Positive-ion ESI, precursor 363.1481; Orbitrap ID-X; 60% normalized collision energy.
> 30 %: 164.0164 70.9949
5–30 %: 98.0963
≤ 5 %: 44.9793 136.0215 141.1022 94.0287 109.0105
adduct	[M+H]+
neutral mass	362.1413
precursor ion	C17H23N4O3S+
fragments	164.0164 C8H6NOS+; 136.0215 C7H6NS+; 98.0963 C6H12N+
formula	C17H22N4O3S
rdbe	9
groups	amide; urea; piperidine; furan; thiazole
smiles	CC(=O)N1CCC(CNC(=O)NCc2csc(-c3ccco3)n2)CC1
